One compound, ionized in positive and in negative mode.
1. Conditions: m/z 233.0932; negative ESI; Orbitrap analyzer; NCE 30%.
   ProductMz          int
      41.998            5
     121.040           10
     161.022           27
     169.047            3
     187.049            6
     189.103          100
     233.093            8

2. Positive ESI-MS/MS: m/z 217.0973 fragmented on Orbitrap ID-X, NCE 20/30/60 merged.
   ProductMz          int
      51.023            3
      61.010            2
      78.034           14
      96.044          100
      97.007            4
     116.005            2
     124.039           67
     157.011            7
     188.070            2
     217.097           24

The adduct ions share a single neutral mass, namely 234.1005 from 233.0932 as [M-H]-; 234.1006 from 217.0973 as [M+H-H2O]+.
Question: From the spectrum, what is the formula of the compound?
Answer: C12H14N2O3
Question: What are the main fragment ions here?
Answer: from the [M-H]- precursor, 189.103 C11H13N2O-; 121.040 C6H5N2O-; 41.998 CNO-
Question: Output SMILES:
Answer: O=C(O)C1CCCN(C(=O)c2ccccn2)C1
